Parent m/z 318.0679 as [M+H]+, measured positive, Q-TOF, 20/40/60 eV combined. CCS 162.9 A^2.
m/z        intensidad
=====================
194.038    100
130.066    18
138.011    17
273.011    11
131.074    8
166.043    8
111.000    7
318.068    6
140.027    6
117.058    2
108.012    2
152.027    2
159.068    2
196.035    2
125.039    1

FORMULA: C12H16ClN3O3S
GROUPS: lactam; sulfonamide; benzene ring; aryl chloride
SMILES: CN(C)S(=O)(=O)NC1CC(=O)N(c2ccccc2Cl)C1
NAME: 1-(2-chlorophenyl)-4-[(dimethylsulfamoyl)amino]pyrrolidin-2-one
